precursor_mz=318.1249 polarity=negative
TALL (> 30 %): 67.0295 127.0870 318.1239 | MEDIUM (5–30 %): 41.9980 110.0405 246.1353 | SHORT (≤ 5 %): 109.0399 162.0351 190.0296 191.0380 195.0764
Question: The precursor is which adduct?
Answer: [M-H]-
Question: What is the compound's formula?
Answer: C16H18FN3O3
Question: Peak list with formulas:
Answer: 195.0764 C9H11N2O3-; 127.0870 C6H11N2O-; 110.0405 C6H5FN-; 109.0399 C5H5N2O-; 67.0295 C3H3N2-; 41.9980 CNO-
Question: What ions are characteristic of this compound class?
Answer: 41.9980 = cyanate
Question: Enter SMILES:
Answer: NC(=O)C1CCN(C2CC(=O)N(c3cccc(F)c3)C2=O)CC1
Question: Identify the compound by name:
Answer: 1-[1-(3-fluorophenyl)-2,5-dioxopyrrolidin-3-yl]piperidine-4-carboxamide
Question: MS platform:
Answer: Orbitrap ID-X
Question: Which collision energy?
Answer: NCE 20/30/60 merged
